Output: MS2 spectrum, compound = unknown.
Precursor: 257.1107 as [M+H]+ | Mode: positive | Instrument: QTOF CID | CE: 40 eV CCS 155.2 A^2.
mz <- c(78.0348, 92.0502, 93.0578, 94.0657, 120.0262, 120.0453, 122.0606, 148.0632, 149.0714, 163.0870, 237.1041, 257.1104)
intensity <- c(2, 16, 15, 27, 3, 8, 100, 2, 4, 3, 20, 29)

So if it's [M+H]+, the molecule itself is 257.1107 - 1.0073 = 256.1034 Da.
The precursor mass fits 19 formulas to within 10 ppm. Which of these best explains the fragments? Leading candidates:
C12H14F2N2O2 +4.3 ppm, 100%
C12H17FN2OS -4.4 ppm, 100%
C15H13FN2O +8.7 ppm, 100%
The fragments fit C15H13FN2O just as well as C12H14F2N2O2, but the true formula is C12H14F2N2O2 (+4.3 ppm, RDBE 6).
Main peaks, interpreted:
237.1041 C12H14FN2O2+, loss of hydrogen fluoride (FH)
149.0714 C8H9N2O+, loss of C4H6F2O
122.0606 C7H8NO+, loss of C5H7F2NO
120.0262 C4H4F2NO+, loss of C8H11NO
94.0657 C6H8N+, loss of C6H7F2NO2
93.0578 C6H7N+, loss of C6H8F2NO2
Identified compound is 6,6-difluoro-4-(6-methylpyridine-3-carbonyl)-1,4-oxazepane; C12H14F2N2O2; Cc1ccc(C(=O)N2CCOCC(F)(F)C2)cn1
